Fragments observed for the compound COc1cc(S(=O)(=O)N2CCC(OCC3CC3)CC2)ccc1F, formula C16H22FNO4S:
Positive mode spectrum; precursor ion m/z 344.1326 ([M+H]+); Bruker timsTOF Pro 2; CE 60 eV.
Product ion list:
**over 30%** 125.0411, 110.0174, 100.0768 [C5H10NO+], 95.0302 [C6H4F+], 84.0819 [C5H10N+], 82.0665 [C5H8N+], 77.0397
**5 to 30%** 97.0456 [C6H6F+], 75.0238, 74.0161, 68.0509 [C4H6N+]
**up to 5%** 123.0364 [C3H9NO2S+]
CCS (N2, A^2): 178.2
